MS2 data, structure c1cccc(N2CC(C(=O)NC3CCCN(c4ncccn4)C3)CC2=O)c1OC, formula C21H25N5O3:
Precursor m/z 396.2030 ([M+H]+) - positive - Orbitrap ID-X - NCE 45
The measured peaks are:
dominant, >30%: 136.0756 [C8H10NO+], 162.1026 [C9H12N3+]
intermediate, 5-30%: 108.0554 [C5H6N3+], 121.0520 [C7H7NO+], 134.0711 [C7H8N3+]
minor, <5%: 261.1354 [C13H17N4O2+]
